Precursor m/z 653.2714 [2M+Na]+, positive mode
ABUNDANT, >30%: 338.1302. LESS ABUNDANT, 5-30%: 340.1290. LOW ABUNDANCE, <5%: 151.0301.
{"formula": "C17H21N3OS", "fragments": "338.1302 C17H21N3NaOS+", "smiles": "CN(Cc1cscn1)C(=O)NCC1CCCc2ccccc21", "instrument": "Bruker timsTOF Pro 2", "collision_energy": "stepped 20/40/60 eV", "ccs": "243.7"}
